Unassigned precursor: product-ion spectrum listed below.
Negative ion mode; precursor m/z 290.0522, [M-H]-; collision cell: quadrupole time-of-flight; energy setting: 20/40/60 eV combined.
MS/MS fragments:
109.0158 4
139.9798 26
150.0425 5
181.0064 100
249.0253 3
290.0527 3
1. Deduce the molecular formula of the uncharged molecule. C12H10FN5OS
2. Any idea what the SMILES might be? Cc1nn2c(SCc3cccc(F)c3)nnc2nc1O
